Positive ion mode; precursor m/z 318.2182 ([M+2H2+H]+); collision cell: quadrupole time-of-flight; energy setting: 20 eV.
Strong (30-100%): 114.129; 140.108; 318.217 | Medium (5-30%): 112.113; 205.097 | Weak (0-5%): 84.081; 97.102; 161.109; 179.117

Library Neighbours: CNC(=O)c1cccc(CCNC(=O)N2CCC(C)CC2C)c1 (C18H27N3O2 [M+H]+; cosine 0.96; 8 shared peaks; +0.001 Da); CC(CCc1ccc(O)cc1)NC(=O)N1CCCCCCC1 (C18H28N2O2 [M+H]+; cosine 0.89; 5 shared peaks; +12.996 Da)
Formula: C18H23N3O2
Fragments: 140.108 C8H14NO+; 114.129 C7H16N+; 112.113 C7H14N+
Smiles: CC(N(C)C(=O)CCn1ncc(=O)c2ccccc21)C1(C)CC1
